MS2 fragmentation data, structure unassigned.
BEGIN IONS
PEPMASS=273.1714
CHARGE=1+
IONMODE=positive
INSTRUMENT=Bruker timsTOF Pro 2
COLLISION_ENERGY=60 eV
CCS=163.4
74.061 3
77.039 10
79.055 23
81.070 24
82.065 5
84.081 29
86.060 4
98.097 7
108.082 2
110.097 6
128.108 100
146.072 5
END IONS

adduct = [M+H]+
formula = C15H20N4O
smiles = OCC1CCCCN1Cc1nncn1-c1ccccc1
